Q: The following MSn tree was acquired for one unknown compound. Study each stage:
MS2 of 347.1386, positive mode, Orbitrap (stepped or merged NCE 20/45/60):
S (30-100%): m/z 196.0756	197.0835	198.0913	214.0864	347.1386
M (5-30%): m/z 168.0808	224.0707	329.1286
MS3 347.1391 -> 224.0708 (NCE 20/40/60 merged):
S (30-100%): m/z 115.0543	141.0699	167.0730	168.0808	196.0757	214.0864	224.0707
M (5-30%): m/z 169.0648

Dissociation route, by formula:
C21H19N2O3+ -(C7H9NO)-> C14H10NO2+
adduct	[M+H]+
formula	C21H18N2O3
smiles	Cc1cccc(O)c1NC(=O)c1cncc(-c2ccc3c(c2)CCO3)c1
